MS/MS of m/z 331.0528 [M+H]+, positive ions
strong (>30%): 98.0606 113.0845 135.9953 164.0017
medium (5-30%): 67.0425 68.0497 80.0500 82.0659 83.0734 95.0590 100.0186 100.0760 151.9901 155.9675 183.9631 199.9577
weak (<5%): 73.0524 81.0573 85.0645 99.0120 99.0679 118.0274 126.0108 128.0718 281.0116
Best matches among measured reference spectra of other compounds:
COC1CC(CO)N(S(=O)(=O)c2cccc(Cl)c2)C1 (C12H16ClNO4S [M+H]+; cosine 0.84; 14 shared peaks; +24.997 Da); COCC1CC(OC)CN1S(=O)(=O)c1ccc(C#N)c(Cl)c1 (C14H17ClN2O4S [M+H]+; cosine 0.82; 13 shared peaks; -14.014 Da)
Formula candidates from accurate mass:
C18H12ClFO3 (-1.1 ppm), C13H15ClN2O4S (+4.3 ppm), C10H16ClF5O2S (-7.4 ppm); 109 CHNOPSFCl formulas within 10 ppm
Suggest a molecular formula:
C13H15ClN2O4S
Molecular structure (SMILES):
COC1CC(CO)N(S(=O)(=O)c2ccc(C#N)cc2Cl)C1
Instrument:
Bruker timsTOF Pro 2
Collision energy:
40 eV
CCS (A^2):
167.3
